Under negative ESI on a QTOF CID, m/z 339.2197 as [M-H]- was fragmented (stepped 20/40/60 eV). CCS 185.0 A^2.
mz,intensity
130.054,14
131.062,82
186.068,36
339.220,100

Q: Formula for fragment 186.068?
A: C10H8N3O-
Q: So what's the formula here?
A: C20H28N4O
Q: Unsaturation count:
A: 9
Q: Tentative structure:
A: CC1(C)CC2CC(C)(CN2C(=O)NCCc2nc3ccccc3[nH]2)C1
